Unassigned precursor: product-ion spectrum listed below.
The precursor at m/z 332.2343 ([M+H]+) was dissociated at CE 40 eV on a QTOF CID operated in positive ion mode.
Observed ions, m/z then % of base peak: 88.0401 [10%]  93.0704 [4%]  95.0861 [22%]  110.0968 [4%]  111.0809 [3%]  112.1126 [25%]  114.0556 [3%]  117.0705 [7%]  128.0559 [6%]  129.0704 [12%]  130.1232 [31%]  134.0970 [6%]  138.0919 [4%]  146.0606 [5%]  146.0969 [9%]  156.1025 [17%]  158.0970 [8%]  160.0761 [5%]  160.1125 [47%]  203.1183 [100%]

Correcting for [M+H]+, the parent compound comes out at 332.2343 - 1.0073 = 331.2270 Da.
13 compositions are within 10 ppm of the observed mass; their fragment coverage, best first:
C19H29N3O2 +3.2 ppm, 95%
C9H27F2N9O2 +4.4 ppm, 47%
C24H29N -9.0 ppm, 44%
Formula C19H29N3O2 matches the most product ion signal (+3.2 ppm, 7 rings plus double bonds).
Assigned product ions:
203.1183 C12H15N2O+, loss of C7H15NO
160.1125 C11H14N+, loss of C8H16N2O2
156.1025 C8H14NO2+, loss of C11H16N2
130.1232 C7H16NO+, loss of C12H14N2O
129.0704 C10H9+, loss of C9H21N3O2
112.1126 C7H14N+, loss of C12H16N2O2
95.0861 C7H11+, loss of C12H19N3O2
The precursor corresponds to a C19H29N3O2 species with structure CC1CC(CO)CN(C(=O)NC2CCN(C)C2c2ccccc2)C1.
